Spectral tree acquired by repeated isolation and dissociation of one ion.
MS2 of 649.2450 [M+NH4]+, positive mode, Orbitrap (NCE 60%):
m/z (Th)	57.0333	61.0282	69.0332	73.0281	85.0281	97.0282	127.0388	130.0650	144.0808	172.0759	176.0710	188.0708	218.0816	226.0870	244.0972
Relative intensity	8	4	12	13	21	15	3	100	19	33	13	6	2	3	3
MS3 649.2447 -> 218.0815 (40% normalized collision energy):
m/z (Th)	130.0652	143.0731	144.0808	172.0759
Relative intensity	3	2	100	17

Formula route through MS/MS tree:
C27H41N2O16+ -(C15H29NO13)-> C12H12NO3+
What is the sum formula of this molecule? C27H37NO16. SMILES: O=C(O)Cc1cn(C2OCC(OC3OC(CO)C(O)C(O)C3O)C(O)C2OC2OC(CO)C(O)C(O)C2O)c2ccccc12.
